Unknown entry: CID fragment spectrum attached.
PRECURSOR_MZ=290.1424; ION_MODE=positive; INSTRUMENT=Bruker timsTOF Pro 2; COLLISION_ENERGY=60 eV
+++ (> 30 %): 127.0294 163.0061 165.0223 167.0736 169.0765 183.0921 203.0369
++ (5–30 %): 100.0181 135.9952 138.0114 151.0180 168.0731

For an [M+H]+ ion, the uncharged species has mass 290.1424 - 1.0073 = 289.1351 Da.
My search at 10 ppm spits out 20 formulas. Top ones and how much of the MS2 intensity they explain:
C11H17F2N5O2 +0.3 ppm, 64%
C13H23NO4S +1.2 ppm, 74%
C16H20ClN3 +1.9 ppm, 94%
C14H19N5S -3.4 ppm, 82%
Top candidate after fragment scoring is C16H20ClN3 at +1.9 ppm with RDBE 8.
Taking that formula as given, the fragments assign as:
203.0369 C11H8ClN2+, loss of C5H13N
183.0921 C12H11N2+, loss of C4H10ClN
169.0765 C11H9N2+, loss of C5H12ClN
167.0736 C12H9N+, loss of C4H12ClN2
165.0223 C8H6ClN2+, loss of C8H15N
163.0061 C8H4ClN2+, loss of C8H17N
127.0294 C8H3N2+, loss of C8H18ClN
Observed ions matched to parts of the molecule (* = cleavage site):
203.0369 *CCN(CC*)c1c(Cl)cccc1C#N
183.0921 *c1cccc(C#N)c1N1CCC(*)CC1
In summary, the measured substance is N1(C2CCN(c3c(Cl)cccc3C#N)CC2)CCCC1, of composition C16H20ClN3.
